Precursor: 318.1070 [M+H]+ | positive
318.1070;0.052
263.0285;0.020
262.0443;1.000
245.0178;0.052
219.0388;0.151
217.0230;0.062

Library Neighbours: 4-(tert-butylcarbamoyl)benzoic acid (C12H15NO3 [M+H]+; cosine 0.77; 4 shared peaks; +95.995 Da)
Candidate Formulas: C16H16FN3OS (-0.3 ppm), C9H16N7O4P (-1.3 ppm), C10H16ClN7O3 (-1.9 ppm), C11H11N9O3 (+3.9 ppm); 25 CHNOPSFCl formulas within 5 ppm
Formula: C16H16FN3OS
Rdbe: 10
Smiles: CC(C)(C)NC(=O)c1csc2nc(-c3ccc(F)cc3)cn12
Instrument: Orbitrap ID-X
Collision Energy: NCE 45%
